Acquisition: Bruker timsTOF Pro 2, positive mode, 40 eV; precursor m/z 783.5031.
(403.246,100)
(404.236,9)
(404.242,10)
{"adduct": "[2M+Na]+", "formula": "C23H32N4O"}
